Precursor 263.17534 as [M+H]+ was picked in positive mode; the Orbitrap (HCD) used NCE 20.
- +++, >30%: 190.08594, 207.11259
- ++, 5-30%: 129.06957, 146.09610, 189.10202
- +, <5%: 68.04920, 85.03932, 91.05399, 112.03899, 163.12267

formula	C15H22N2O2
smiles	CC(C)(C)OC(=O)N1CC(N)C(c2ccccc2)C1
